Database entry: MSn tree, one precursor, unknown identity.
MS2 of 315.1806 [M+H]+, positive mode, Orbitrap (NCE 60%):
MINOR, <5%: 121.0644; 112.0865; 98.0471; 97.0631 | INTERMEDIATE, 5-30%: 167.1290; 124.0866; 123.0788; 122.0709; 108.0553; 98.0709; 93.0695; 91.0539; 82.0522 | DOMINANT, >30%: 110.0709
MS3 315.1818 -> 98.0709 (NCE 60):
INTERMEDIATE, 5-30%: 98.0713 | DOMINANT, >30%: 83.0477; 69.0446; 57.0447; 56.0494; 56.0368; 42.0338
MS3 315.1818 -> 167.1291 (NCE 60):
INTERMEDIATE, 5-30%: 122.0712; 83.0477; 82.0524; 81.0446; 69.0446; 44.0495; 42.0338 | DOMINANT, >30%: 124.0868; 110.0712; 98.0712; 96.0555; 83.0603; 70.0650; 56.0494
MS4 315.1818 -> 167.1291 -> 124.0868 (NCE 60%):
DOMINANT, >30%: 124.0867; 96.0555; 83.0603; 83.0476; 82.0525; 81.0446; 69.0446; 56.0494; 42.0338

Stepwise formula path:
C17H23N4O2+ -(C13H15NO2)-> C4H8N3+
C17H23N4O2+ -(C9H8O2)-> C8H15N4+ -(C2H5N)-> C6H10N3+
FORMULA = C17H22N4O2
SMILES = O=C(COc1ccc(C)cc1)N1CCN(c2nccn2C)CC1
